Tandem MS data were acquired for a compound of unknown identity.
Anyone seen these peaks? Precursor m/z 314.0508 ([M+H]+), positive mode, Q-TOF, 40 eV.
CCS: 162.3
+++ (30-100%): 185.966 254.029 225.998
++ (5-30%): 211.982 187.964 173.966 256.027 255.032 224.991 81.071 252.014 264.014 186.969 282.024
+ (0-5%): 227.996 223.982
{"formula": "C12H16BrN3O2", "smiles": "n1cc(Br)cnc1N1CCC(C(=O)OC)C(C)C1"}
